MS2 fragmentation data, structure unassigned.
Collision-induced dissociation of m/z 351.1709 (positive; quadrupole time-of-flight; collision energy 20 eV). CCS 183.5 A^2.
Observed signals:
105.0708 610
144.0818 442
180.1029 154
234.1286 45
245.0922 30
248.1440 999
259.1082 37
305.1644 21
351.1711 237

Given [M+H]+, one obtains M = 351.1709 - 1.0073 = 350.1636 Da.
Mass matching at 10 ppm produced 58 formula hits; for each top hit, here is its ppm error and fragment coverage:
C21H22N2O3 +1.7 ppm, 100%
C15H23N6O2P +4.6 ppm, 100%
C14H19FN8O2 +6.1 ppm, 100%
Parsimony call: C21H22N2O3 (+1.7 ppm, RDBE 12) beats C15H23N6O2P, which covers the fragments equally but needs more heteroatom kinds.
Reading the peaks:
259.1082 C14H15N2O3+, loss of C7H8
180.1029 C10H14NO2+, loss of C11H9NO
144.0818 C10H10N+, loss of C11H13NO3
105.0708 C8H9+, loss of C13H14N2O3
In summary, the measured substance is O=C(O)CN(Cc1ccccc1C)C(=O)Cc1c[nH]c2cccc(C)c12, of composition C21H22N2O3.
